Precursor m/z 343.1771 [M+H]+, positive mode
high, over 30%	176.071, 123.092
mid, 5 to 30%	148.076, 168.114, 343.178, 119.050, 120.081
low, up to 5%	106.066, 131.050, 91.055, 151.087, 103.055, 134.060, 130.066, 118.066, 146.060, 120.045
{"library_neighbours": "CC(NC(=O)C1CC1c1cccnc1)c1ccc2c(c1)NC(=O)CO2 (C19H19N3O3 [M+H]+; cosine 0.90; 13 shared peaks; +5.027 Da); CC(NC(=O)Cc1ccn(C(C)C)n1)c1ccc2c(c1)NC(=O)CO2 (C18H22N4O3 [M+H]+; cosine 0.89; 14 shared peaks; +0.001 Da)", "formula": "C18H22N4O3", "rdbe": "10", "smiles": "Cc1nn(C)c(C)c1CC(=O)NC(C)c1ccc2c(c1)NC(=O)CO2", "instrument": "Bruker timsTOF Pro 2", "collision_energy": "40 eV", "ccs": "185.7"}
